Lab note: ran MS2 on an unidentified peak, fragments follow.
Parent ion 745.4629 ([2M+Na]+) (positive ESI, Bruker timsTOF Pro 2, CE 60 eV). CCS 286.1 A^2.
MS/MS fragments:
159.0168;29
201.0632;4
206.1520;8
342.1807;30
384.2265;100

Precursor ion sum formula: C40H62N6NaO6+. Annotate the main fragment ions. 384.2265 C20H31N3NaO3+; 206.1520 C11H21NNaO+; 201.0632 C9H10N2NaO2+; 159.0168 C6H4N2NaO2+. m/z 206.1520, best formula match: C11H21NNaO+. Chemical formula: C20H31N3O3. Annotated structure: CC(C)Oc1ncccc1NC(=O)N1CCC(OCC2CCCC2)CC1.
